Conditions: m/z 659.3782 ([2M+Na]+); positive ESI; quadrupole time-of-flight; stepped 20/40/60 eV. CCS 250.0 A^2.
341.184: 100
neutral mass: 318.1943
formula: C18H26N2O3
precursor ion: C36H52N4NaO6+
